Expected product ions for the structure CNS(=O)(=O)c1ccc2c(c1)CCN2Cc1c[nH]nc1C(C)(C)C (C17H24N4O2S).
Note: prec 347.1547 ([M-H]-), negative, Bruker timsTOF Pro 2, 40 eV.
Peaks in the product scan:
(92.9899 42) CH3NO2S- | (117.0583 11) C8H7N- | (132.0457 5) | (133.0529 15) | (181.0205 84) | (211.0552 100)
